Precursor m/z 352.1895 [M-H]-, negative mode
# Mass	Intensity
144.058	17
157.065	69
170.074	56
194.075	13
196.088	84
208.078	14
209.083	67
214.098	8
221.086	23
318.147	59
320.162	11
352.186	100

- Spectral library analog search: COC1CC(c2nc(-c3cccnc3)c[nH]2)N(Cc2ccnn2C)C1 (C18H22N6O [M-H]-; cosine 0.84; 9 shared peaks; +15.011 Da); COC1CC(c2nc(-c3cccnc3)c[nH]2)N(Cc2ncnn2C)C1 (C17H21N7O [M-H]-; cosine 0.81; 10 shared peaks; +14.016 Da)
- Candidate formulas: C16H32ClNO5 (-0.4 ppm), C18H23N7O (+1.0 ppm), C17H27N3O5 (+4.8 ppm), C11H28N7O4P (+7.8 ppm), C15H33ClN3O2P (-8.8 ppm); 37 CHNOPSFCl formulas within 10 ppm
- What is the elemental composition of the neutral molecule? C18H23N7O
- Give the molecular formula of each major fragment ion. 318.147 C17H16N7-, 209.083 C12H9N4-, 196.088 C12H10N3-
- Which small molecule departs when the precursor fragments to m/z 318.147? CH6O
- Resolved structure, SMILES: COC1CC(c2nc(-c3cccnc3)c[nH]2)N(Cc2nnc(C)n2C)C1
- Instrument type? Bruker timsTOF Pro 2
- Collision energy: 40 eV
- CCS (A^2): 199.0
